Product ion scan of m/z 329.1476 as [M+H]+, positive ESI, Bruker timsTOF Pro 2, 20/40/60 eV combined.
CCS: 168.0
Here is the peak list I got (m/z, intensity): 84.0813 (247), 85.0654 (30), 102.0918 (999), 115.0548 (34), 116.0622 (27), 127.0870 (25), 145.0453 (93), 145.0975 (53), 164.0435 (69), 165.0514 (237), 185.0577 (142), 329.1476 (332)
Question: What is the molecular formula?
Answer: C16H19F3N2O2
Question: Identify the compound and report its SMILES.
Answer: O=C(NC1(C(F)(F)F)CCc2ccccc21)N1CCCC1CO
